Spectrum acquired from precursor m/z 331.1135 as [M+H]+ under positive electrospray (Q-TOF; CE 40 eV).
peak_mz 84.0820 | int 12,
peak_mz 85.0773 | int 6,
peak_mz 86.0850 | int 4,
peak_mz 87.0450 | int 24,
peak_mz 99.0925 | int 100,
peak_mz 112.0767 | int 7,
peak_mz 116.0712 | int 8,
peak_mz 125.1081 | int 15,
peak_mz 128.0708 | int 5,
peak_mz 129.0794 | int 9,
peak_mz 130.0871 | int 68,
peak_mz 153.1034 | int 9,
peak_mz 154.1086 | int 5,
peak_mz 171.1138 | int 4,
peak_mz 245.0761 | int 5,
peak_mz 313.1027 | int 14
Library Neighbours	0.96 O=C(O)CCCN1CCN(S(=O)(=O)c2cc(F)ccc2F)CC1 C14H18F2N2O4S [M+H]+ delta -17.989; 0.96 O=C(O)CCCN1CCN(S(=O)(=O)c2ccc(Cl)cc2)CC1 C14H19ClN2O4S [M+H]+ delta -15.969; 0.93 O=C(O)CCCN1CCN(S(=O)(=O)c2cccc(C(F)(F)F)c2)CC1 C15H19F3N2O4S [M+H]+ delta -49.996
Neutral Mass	330.1050
Candidate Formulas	C12H13F3N6O2 (+3.1 ppm), C14H19FN2O4S (+3.8 ppm), C12H22ClF2N2O2P (-4.0 ppm), C15H20F2N2S2 (+8.0 ppm); 75 CHNOPSFCl formulas within 10 ppm
Formula	C14H19FN2O4S
Smiles	O=C(O)CCCN1CCN(S(=O)(=O)c2ccccc2F)CC1
Name	4-[4-(2-fluorobenzenesulfonyl)piperazin-1-yl]butanoic acid
